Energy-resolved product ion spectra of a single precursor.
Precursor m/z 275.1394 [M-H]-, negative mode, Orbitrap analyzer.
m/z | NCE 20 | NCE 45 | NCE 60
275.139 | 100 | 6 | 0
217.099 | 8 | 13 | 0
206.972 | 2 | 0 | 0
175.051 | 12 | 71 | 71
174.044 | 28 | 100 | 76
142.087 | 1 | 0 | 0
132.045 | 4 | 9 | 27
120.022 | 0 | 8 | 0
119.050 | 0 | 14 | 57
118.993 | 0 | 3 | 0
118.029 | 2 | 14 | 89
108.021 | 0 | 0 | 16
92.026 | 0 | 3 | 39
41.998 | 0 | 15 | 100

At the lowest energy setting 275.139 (C15H19N2O3-) is the base peak; at the highest, 41.998 (CNO-) is.
FORMULA	C15H20N2O3
SMILES	CC(C)(O)C(C)(C)NC(=O)Cc1noc2ccccc12
